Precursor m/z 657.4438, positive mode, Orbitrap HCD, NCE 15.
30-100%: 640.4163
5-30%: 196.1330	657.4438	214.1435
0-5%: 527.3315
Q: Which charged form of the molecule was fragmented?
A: [M+NH4]+
Q: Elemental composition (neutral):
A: C33H57N3O9
Q: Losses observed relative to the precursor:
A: H3N (ammonia from the adduct) to 640.4163
Q: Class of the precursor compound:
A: Peptidomimetics / Depsipeptides
Q: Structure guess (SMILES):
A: CC(C)C1OC(=O)C(C(C)C)N(C)C(=O)C(C(C)C)OC(=O)C(C(C)C)N(C)C(=O)C(C(C)C)OC(=O)C(C(C)C)N(C)C1=O
Q: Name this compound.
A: Enniatin B
